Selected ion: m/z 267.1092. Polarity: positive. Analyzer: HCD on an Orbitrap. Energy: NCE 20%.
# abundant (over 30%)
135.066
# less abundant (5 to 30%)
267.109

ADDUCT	[M+H]+
CANDIDATE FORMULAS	C11H14N4O4 (+1.6 ppm), C8H15FN4O5 (-2.7 ppm), C11H22O3S2 (+3.3 ppm), C14H13F3N2 (-4.4 ppm), C9H19N2O5P (-4.6 ppm); 8 CHNOPSFCl formulas within 5 ppm
FORMULA	C11H14N4O4
FRAGMENTS	135.066 C6H7N4+
CLASS	Imidazole4,5-cpyridine ribonucleosides and ribonucleotides
NAME	(2R,3S,4R,5R)-2-(hydroxymethyl)-5-(4-imino-5H-imidazo[4,5-c]pyridin-1-yl)oxolane-3,4-diol
SMILES	Nc1nccc2c1ncn2C1OC(CO)C(O)C1O
